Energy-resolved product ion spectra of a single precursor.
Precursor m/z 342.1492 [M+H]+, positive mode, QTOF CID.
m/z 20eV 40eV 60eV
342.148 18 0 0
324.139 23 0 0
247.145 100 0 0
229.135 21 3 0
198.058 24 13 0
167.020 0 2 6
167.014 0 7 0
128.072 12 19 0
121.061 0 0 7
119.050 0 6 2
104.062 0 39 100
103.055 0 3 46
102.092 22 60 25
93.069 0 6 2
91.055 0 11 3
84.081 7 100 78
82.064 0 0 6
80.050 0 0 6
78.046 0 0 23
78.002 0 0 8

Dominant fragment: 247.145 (C14H19N2O2+) at low energy, 104.062 (C8H8+) at high energy.
{"fragments": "324.139 C15H22N3O3S+, 247.145 C14H19N2O2+, 198.058 C9H12NO2S+, 128.072 C6H10NO2+, 104.062 C8H8+, 103.055 C8H7+, 102.092 C5H12NO+, 91.055 C7H7+", "formula": "C15H23N3O4S", "smiles": "CNS(=O)(=O)Cc1ccc(CNC(=O)N2CCC(O)CC2)cc1"}
